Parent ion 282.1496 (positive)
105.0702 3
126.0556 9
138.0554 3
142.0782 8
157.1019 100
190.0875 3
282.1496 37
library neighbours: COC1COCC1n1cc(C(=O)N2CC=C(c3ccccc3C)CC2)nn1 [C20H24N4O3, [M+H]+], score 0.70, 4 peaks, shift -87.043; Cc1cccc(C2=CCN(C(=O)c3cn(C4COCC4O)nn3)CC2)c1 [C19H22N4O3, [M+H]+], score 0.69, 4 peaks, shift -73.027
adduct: [M+H-H2O]+
candidate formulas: C13H24F3NOS (-0.6 ppm), C18H21NO3 (+2.5 ppm), C13H21F4NO2 (+6.8 ppm), C13H27F2NS2 (-8.1 ppm); 25 CHNOPSFCl formulas within 10 ppm
formula: C18H21NO3
smiles: Cc1ccc(C23CC2CN(C(=O)C2CCC2C(=O)O)C3)cc1
name: rac-(1R,2S)-2-[1-(4-methylphenyl)-3-azabicyclo[3.1.0]hexane-3-carbonyl]cyclobutane-1-carboxylic acid
instrument: Bruker timsTOF Pro 2
collision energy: 20 eV
ccs: 169.7
